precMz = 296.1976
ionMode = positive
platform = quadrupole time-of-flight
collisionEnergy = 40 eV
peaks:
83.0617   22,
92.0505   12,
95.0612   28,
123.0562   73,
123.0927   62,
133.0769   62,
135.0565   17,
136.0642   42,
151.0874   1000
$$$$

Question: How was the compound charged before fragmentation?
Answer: [M+H]+
Question: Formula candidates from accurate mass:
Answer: C8H25N9OS (+0.2 ppm), C15H25N3O3 (+2.5 ppm), C14H30ClNO3 (-3.7 ppm), C12H29N3O3S (-8.9 ppm); 14 CHNOPSFCl formulas within 10 ppm
Question: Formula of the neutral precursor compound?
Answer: C15H25N3O3
Question: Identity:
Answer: N-[2-hydroxy-2-(oxan-4-yl)ethyl]-3-methyl-5-(propan-2-yl)-1H-pyrazole-4-carboxamide
Question: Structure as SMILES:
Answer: Cc1n[nH]c(C(C)C)c1C(=O)NCC(O)C1CCOCC1
